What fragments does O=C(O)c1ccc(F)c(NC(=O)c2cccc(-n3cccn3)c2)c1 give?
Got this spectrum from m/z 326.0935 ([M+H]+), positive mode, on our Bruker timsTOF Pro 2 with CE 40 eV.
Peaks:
143.0610	44
154.0302	11
171.0560	100
260.0820	20
263.0623	12
278.0722	13
288.0775	22
308.0830	38
CCS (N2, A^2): 166.7
